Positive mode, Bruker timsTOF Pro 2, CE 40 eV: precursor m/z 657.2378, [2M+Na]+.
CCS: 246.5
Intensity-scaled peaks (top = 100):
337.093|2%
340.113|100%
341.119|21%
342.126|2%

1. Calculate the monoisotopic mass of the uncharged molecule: 317.1239
2. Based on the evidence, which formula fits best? C15H18F3NO3
